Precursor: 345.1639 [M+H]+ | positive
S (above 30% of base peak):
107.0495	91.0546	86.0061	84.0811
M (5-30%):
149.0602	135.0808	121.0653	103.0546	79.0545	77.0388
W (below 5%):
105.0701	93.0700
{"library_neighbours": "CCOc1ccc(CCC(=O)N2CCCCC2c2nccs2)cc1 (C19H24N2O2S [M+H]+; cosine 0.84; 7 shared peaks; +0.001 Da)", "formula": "C19H24N2O2S", "fragments": "107.0495 C7H7O+; 86.0061 C3H4NS+; 84.0811 C5H10N+", "rdbe": "9", "smiles": "CCOc1ccccc1CCC(=O)N1CCCCC1c1nccs1", "instrument": "Bruker timsTOF Pro 2", "collision_energy": "60 eV", "ccs": "174.5"}
